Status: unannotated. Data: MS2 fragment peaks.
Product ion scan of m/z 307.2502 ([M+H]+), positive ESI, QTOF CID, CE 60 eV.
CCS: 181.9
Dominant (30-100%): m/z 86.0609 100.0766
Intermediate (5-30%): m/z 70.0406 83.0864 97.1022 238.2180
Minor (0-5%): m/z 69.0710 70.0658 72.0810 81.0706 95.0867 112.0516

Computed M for [M+H]+: 307.2502 - 1.0073 = 306.2429
Mass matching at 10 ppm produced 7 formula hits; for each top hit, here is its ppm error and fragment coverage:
C14H31FN4O2 -0.6 ppm, 84%
C15H35N2O2P -2.3 ppm, 89%
C17H30N4O +3.1 ppm, 100%
C14H34N4OS -7.9 ppm, 82%
C10H27FN10 +8.2 ppm, 23%
Highest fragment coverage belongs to C17H30N4O, which deviates by +3.1 ppm and has RDBE 5.
The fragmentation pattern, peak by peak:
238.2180 C15H28NO+, loss of C2H3N3
100.0766 C5H10NO+, loss of C12H21N3; methylene-morpholinium
97.1022 C7H13+, loss of C10H18N4O
86.0609 C4H8NO+, loss of C13H23N3
83.0864 C6H11+, loss of C11H20N4O
The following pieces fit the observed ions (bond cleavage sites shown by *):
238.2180 *C1COCCN1CC1CCC(C(C)(C)C)CC1
100.0766 *CN1CCOCC1*
86.0609 *C1COCCN1*
Everything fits CC(C)(C)C1CCC(CN2CCOCC2c2nc[nH]n2)CC1, a C17H30N4O molecule.
